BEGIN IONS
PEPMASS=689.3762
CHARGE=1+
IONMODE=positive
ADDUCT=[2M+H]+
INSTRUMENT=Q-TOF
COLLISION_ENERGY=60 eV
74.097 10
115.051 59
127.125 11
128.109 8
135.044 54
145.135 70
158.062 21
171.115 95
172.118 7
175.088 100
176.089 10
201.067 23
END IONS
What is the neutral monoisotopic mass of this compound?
344.1848
Give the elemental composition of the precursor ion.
C36H49N8O6+
Key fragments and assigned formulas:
201.067 C11H9N2O2+; 175.088 C10H11N2O+; 171.115 C8H15N2O2+; 158.062 C10H8NO+; 145.135 C7H17N2O+; 127.125 C7H15N2+; 115.051 C4H7N2O2+; 74.097 C4H12N+
Which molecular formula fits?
C18H24N4O3
How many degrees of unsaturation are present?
9
Proposed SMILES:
O=C(NCCC(=O)NC(C)CC)NCc1cc(-c2ccccc2)no1
